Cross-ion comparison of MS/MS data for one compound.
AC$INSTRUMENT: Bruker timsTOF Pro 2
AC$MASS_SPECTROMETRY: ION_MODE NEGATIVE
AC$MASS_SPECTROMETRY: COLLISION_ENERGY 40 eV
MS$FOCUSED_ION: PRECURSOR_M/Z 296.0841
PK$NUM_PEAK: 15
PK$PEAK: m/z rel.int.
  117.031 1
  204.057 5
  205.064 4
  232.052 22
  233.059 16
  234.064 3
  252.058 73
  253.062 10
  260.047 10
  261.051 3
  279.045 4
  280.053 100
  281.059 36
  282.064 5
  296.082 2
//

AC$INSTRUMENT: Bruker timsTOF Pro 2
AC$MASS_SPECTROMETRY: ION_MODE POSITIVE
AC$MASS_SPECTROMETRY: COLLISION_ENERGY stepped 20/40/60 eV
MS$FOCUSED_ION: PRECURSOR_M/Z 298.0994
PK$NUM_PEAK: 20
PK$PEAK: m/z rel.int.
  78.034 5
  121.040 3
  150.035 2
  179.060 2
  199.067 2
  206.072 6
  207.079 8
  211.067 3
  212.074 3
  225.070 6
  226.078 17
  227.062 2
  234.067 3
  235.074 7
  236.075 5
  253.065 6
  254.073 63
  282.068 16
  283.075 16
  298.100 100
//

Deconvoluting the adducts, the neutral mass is 297.0914 from 296.0841 as [M-H]-; 297.0921 from 298.0994 as [M+H]+.
Formula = C16H12FN3O2
Fragments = from the [M-H]- precursor, 280.053 C15H7FN3O2-, 260.047 C15H6N3O2-, 252.058 C14H7FN3O-, 232.052 C14H6N3O-
Smiles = COc1cc(C=Cc2nc3cnccc3c(=O)[nH]2)ccc1F
